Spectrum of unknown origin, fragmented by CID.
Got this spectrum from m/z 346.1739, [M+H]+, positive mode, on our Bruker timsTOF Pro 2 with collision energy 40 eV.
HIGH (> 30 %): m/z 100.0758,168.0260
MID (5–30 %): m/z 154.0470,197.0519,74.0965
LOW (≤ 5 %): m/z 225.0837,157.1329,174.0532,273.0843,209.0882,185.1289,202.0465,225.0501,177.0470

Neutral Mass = 345.1664
Formula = C16H22F3N3O2
Smiles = FC(F)(F)c1ccccc1NC(=O)CN(CC)C(=O)N(C)C(C)C
